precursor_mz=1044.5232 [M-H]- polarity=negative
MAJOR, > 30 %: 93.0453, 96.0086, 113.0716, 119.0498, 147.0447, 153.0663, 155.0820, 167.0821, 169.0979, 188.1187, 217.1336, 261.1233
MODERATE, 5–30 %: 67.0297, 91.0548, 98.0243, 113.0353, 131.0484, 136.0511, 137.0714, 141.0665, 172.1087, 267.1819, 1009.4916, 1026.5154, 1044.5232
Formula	C50H71N13O12
Precursor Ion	C50H70N13O12-
Rdbe	22
Class	Carboxylic acids and derivatives / Amino acids, peptides, and analogues
Smiles	CCC(C)C(NC(=O)C(Cc1ccc(O)cc1)NC(=O)C(NC(=O)C(CCCN=C(N)N)NC(=O)C(N)CC(=O)O)C(C)C)C(=O)NC(Cc1cnc[nH]1)C(=O)N1CCCC1C(=O)NC(Cc1ccccc1)C(=O)O
Name	Angiotensin ii
Instrument	Orbitrap ID-X
Collision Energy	NCE 20/30/60 merged
